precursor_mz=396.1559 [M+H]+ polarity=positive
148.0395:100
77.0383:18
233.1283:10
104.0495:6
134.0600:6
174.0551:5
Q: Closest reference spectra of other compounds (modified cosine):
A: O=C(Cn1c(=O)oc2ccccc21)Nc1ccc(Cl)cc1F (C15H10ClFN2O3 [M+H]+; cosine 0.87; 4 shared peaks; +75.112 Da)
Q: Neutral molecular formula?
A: C21H21N3O5
Q: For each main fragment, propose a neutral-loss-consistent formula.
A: 233.1283 C13H17N2O2+; 148.0395 C8H6NO2+; 77.0383 C6H5+
Q: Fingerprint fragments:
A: 77.0383 = phenyl
Q: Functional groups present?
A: amide; benzene ring
Q: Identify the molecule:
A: 4-[2-(2-oxo-2,3-dihydro-1,3-benzoxazol-3-yl)acetyl]-N-propyl-3,4-dihydro-2H-1,4-benzoxazine-2-carboxamide
Q: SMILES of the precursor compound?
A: CCCNC(=O)C1CN(C(=O)Cn2c(=O)oc3ccccc32)c2ccccc2O1
Q: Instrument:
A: Bruker timsTOF Pro 2
Q: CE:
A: 40 eV
Q: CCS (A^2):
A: 187.7
